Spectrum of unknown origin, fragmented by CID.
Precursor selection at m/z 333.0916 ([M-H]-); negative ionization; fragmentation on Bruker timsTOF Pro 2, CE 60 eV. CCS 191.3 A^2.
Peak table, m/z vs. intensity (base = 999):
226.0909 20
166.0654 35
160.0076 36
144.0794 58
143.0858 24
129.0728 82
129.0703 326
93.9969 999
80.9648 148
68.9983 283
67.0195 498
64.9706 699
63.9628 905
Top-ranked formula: C16H18N2O4S
Structure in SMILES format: CNS(=O)(=O)c1cc(C(=O)NC2CCc3c(C)cccc32)co1
Proper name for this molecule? N-(4-methyl-2,3-dihydro-1H-inden-1-yl)-5-(methylsulfamoyl)furan-3-carboxamide
